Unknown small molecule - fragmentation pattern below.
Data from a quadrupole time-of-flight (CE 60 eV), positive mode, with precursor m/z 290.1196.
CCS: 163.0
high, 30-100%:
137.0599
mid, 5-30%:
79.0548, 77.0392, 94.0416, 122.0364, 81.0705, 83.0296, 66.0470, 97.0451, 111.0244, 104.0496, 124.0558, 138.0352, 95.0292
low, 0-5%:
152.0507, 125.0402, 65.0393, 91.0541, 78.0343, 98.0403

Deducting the [M+H]+ adduct from the precursor gives 290.1196 - 1.0073 = 289.1123 Da.
Accurate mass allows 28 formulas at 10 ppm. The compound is C16H16FNO3 (+3.1 ppm, 9 rings plus double bonds).
The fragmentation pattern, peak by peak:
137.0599 C8H9O2+, loss of C8H8FNO
122.0364 C7H6O2+, loss of C9H11FNO
94.0416 C6H6O+, loss of C10H11FNO2
83.0296 C5H4F+, loss of C11H13NO3
81.0705 C6H9+, loss of C10H8FNO3
79.0548 C6H7+, loss of C10H10FNO3
66.0470 C5H6+, loss of C11H11FNO3
Structural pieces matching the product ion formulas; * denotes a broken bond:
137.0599 *C(=O)c1oc(CC)cc1C
Hence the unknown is C(=O)(c1oc(CC)cc1C)N1CCOc2ccc(F)cc21, corresponding to C16H16FNO3.
